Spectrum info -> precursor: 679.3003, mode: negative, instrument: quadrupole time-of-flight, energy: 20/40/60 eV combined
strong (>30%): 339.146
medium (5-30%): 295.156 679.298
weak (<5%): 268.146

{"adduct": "[2M-H]-", "formula": "C18H20N4O3", "fragments": "339.146 C18H19N4O3-, 295.156 C17H19N4O-", "smiles": "O=C(O)C12CCC(C(=O)NCc3cccc(-n4cncn4)c3)(CC1)C2"}
